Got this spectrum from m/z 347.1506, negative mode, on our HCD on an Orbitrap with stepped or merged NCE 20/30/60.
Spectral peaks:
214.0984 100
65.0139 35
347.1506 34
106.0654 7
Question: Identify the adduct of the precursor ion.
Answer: [M-H]-
Question: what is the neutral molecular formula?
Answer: C20H20N4O2
Question: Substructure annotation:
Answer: amide; benzene ring; pyrazole
Question: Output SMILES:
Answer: N(C(=O)c1cc(C(=O)Nc2ccc(C)cc2)n(C)n1)c1ccc(C)cc1
